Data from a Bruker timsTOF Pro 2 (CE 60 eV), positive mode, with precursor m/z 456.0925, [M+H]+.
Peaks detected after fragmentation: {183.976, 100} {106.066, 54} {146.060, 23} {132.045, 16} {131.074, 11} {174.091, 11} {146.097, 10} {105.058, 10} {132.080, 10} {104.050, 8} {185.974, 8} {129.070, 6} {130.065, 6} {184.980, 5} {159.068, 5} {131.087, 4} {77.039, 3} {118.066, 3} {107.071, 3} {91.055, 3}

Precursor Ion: C22H23BrN3O3+
Formula: C22H22BrN3O3
Smiles: O=C1CC(C(=O)NCc2cccc(NC(=O)C3CC3)c2)CN1c1ccc(Br)cc1
